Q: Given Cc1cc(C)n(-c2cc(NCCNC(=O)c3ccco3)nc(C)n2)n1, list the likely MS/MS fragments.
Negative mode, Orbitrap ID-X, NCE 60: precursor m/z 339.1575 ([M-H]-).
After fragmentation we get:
41.9980 <100%> = CNO-
202.1087 <90%>
65.0140 <20%> = C3HN2-
